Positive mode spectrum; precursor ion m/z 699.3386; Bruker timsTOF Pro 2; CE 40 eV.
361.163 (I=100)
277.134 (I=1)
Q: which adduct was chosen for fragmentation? [2M+Na]+. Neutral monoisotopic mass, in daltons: 338.1743. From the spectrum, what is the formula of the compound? C19H22N4O2. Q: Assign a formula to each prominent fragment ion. 361.163 C19H22N4NaO2+. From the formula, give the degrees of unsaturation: 11. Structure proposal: Cc1nc(C2(NC(=O)CCc3c[nH]c4ccccc34)CCCC2)no1.
